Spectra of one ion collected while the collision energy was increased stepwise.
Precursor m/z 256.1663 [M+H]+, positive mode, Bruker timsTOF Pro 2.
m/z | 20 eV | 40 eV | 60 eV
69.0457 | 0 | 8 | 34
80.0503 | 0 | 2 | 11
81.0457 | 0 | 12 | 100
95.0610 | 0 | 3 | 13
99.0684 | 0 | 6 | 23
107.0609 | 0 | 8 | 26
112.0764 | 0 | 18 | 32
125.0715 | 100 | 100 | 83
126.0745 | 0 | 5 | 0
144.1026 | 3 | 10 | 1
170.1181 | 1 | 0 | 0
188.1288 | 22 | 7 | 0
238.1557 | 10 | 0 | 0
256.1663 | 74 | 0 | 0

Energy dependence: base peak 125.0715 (C6H9N2O+) at low CE -> 81.0457 (C4H5N2+) at high CE.
formula: C12H21N3O3
smiles: COCC1CN(CC(O)Cn2cccn2)CCO1
